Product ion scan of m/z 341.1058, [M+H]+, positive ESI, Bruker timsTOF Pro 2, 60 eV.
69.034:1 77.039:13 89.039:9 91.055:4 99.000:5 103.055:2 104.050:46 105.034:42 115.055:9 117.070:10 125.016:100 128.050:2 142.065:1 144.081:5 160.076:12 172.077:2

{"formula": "C19H17ClN2O2", "precursor_ion": "C19H18ClN2O2+", "fragments": "160.076 C10H10NO+; 144.081 C10H10N+; 125.016 C7H6Cl+; 104.050 C7H6N+; 91.055 C7H7+; 89.039 C7H5+; 77.039 C6H5+", "smiles": "c1ccc(CC(=O)NCCc2coc(-c3ccccc3)n2)c(Cl)c1"}
